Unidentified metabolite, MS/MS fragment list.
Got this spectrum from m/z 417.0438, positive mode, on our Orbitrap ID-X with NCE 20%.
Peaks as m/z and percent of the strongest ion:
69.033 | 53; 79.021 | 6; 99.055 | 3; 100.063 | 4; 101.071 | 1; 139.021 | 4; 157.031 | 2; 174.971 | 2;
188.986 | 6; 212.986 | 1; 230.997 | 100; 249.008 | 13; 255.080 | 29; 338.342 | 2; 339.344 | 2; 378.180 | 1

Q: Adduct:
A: [M+H]+
Q: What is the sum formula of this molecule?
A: C17H18Cl2N2O4S
Q: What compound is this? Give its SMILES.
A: N(NS(=O)(=O)c1ccc(C)cc1)C(=O)CCCOc1ccc(Cl)cc1Cl
